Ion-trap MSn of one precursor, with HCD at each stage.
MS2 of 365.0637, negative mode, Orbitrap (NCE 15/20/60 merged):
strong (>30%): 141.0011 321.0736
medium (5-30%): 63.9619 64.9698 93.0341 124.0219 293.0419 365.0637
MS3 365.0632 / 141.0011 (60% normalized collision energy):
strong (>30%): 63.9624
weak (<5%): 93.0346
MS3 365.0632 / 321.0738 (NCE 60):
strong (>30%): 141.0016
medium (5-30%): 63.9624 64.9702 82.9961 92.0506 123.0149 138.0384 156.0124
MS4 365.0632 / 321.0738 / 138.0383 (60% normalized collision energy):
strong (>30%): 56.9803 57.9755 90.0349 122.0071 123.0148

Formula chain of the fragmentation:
C16H17N2O4S2-, minus C10H12N2O2S gives C6H5O2S-
C16H17N2O4S2-, minus CO2 gives C15H17N2O2S2-, minus C8H9NO2S gives C7H8NS-
adduct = [M-H]-
formula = C16H18N2O4S2
smiles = O=C(O)C(c1ccsc1)N1CCN(S(=O)(=O)c2ccccc2)CC1
